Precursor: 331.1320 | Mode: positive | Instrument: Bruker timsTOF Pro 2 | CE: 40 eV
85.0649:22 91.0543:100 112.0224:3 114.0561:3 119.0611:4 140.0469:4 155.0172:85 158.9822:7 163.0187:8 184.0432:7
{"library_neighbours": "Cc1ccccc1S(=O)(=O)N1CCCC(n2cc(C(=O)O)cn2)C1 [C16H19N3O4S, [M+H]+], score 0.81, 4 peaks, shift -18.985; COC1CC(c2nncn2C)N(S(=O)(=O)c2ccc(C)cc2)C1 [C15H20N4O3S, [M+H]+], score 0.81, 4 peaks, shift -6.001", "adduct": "[M+NH4]+", "neutral_mass": "313.0984", "candidate_formulas": "C12H21F2NO2S2 (0.0 ppm), C14H19NO5S (-0.7 ppm), C7H17ClFN9S (-5.9 ppm), C10H21ClN3O4P (+7.5 ppm); 45 CHNOPSFCl formulas within 10 ppm", "formula": "C14H19NO5S", "rdbe": "6", "smiles": "Cc1ccc(S(=O)(=O)NCC(=O)OCC2CCOC2)cc1"}
